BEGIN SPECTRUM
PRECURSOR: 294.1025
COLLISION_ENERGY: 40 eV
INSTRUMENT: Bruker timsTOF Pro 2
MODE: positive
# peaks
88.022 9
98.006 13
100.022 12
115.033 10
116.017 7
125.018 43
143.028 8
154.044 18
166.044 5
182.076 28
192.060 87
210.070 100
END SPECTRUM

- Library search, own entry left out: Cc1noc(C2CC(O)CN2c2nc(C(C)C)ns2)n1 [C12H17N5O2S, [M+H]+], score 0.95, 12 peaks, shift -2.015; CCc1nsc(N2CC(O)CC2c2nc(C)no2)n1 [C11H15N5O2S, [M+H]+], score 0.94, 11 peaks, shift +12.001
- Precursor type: [M+H]+
- Formulas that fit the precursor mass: C12H15N5O2S (+2.0 ppm), C7H10F3N9O (-2.8 ppm), C11H20Cl2F3N (+9.3 ppm); 34 CHNOPSFCl formulas within 10 ppm
- Chemical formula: C12H15N5O2S
- Which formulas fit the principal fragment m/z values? 210.070 C9H12N3OS+, 192.060 C9H10N3S+, 125.018 C5H5N2S+
- Putative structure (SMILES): Cc1noc(C2CC(O)CN2c2nc(C3CC3)ns2)n1
- What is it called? (3R,5R)-1-(3-cyclopropyl-1,2,4-thiadiazol-5-yl)-5-(3-methyl-1,2,4-oxadiazol-5-yl)pyrrolidin-3-ol
